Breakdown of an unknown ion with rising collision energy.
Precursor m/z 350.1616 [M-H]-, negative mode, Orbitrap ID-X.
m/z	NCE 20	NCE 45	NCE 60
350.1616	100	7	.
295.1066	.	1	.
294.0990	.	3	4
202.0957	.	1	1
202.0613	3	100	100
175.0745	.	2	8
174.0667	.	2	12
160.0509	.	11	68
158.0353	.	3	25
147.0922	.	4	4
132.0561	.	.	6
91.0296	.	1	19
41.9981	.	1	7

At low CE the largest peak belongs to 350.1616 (C19H20N5O2-); by high CE, 202.0613 (C10H8N3O2-) is largest.
1. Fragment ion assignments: 202.0613 C10H8N3O2-; 174.0667 C9H8N3O-; 160.0509 C8H6N3O-; 158.0353 C8H4N3O-; 91.0296 C5H3N2-
2. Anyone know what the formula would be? C19H21N5O2
3. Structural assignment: Cc1ccc(-c2[nH]nc(NC(=O)c3ccc(NCC4CC4)nc3)c2C)o1
